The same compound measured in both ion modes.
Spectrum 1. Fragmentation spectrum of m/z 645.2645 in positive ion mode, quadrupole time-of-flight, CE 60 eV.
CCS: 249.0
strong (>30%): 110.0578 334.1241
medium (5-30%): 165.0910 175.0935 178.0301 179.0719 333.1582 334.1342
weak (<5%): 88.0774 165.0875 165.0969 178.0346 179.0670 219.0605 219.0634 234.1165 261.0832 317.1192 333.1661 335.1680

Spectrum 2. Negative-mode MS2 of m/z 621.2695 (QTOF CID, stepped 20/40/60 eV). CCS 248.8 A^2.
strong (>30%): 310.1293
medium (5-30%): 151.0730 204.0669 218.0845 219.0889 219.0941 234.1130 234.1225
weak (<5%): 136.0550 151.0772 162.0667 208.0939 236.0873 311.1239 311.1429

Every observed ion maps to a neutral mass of 311.1376 from 645.2645 as [2M+Na]+; 311.1384 from 621.2695 as [2M-H]-.
- Identify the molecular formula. C15H21NO6
- Interpreted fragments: from the [2M+Na]+ precursor, 179.0719 C10H11O3+, 110.0578 C4H9NNaO+, 88.0774 C4H10NO+
- Which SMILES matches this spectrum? COCCN(CC(=O)O)C(=O)c1cc(OC)c(C)c(OC)c1
